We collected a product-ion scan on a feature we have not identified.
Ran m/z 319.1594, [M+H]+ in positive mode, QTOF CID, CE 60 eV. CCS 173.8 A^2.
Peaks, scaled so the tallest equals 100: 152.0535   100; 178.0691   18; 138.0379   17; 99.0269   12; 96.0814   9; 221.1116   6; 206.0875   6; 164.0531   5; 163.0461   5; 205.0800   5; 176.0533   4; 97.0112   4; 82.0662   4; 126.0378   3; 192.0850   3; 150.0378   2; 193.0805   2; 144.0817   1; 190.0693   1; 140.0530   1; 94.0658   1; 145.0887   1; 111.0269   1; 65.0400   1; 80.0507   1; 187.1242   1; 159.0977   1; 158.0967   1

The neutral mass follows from [M+H]+ as 319.1594 - 1.0073 = 318.1521 Da.
formula_candidates=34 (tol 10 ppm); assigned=C16H22N4OS; error=+2.2 ppm; rdbe=8
Explaining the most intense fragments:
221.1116 C12H17N2S+, loss of C4H6N2O
206.0875 C11H14N2S+, loss of C5H9N2O
205.0800 C11H13N2S+, loss of C5H10N2O
178.0691 C10H12NS+, loss of C6H11N3O
164.0531 C9H10NS+, loss of C7H13N3O
163.0461 C9H9NS+, loss of C7H14N3O
152.0535 C8H10NS+, loss of C8H13N3O
138.0379 C7H8NS+, loss of C9H15N3O
96.0814 C6H10N+, loss of C10H13N3OS
Bond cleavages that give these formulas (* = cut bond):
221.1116 *CN1CCCC(c2nc3c(s2)CCC3)C1
206.0875 *N1CCCC(c2nc3c(s2)CCC3)C1
205.0800 *N1CCCC(c2nc3c(s2)CCC3)C1
138.0379 *C(*)c1nc2c(s1)CCC2
Record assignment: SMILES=CCc1nnc(CN2CCCC(c3nc4c(s3)CCC4)C2)o1; formula=C16H22N4OS
